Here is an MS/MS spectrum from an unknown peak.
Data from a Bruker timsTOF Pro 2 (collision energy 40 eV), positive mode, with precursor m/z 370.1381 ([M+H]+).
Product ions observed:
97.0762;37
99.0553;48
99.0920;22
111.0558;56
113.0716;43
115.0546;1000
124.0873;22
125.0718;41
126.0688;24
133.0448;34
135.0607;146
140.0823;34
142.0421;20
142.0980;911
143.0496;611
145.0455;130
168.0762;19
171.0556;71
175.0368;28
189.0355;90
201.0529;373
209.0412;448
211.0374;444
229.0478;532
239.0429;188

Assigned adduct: [M+H]+. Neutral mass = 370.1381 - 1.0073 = 369.1308 Da.
93 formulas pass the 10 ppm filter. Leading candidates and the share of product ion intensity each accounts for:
C17H18F3N3O3 +2.2 ppm, 100%
C15H15N9O3 +2.8 ppm, 99%
C13H17F2N9S +3.4 ppm, 100%
Both C17H18F3N3O3 and C13H17F2N9S annotate the same product ions, yet the formula is C17H18F3N3O3 (+2.2 ppm, RDBE 9).
Product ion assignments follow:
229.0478 C11H8F3O2+, loss of C6H11N3O
209.0412 C11H7F2O2+, loss of C6H12FN3O
143.0496 C10H7O+, loss of C7H12F3N3O2
142.0980 C6H12N3O+, loss of C11H7F3O2
115.0546 C9H7+, loss of C8H12F3N3O3
Conclusion: 7-{2-[4-(trifluoromethoxy)phenyl]cyclopropanecarbonyl}-octahydroimidazo[1,5-a]pyrazin-3-one, C17H18F3N3O3, O=C(C1CC1c1ccc(OC(F)(F)F)cc1)N1CCN2C(=O)NCC2C1.
